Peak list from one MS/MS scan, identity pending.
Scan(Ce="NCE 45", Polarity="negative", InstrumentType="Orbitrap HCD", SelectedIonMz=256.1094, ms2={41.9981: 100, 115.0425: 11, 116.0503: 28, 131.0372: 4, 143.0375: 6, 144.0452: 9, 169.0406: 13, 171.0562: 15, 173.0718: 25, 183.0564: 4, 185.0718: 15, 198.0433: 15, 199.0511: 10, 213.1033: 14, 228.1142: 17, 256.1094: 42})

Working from [M-H]-: M = 256.1094 + 1.0073 = 257.1167 Da.
Candidates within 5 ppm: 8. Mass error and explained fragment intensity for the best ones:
C6H17ClFN7O -0.1 ppm, 55%
C14H15N3O2 +1.0 ppm, 65%
C11H16FN3O3 -3.5 ppm, 15%
C9H16ClN7 +4.3 ppm, 39%
Top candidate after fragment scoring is C14H15N3O2 at +1.0 ppm with RDBE 9.
The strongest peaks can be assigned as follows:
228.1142 C13H14N3O-, loss of carbon monoxide (CO)
213.1033 C13H13N2O-, loss of isocyanic acid (CHNO)
198.0433 C11H6N2O2-, loss of C3H8N
185.0718 C11H9N2O-, loss of C3H5NO
173.0718 C10H9N2O-, loss of C4H5NO
171.0562 C10H7N2O-, loss of C4H7NO
169.0406 C10H5N2O-, loss of C4H9NO
116.0503 C8H6N-, loss of C6H8N2O2
41.9981 CNO-, loss of C13H14N2O; cyanate
Identified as O=C1CN(C(=O)c2ccc3cc[nH]c3c2)CCCN1 (molecular formula C14H15N3O2).
